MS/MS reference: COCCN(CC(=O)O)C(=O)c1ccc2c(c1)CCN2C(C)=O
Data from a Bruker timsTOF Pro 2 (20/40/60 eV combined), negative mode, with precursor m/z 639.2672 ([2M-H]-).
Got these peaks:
mass_to_charge <- c(160.0763, 201.1026, 233.1289, 243.1135, 273.1239, 275.1401, 319.1298)
RelativeIntensity <- c(0.04, 0.14, 0.04, 0.12, 0.19, 0.05, 1.00)
Collision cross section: 242.3
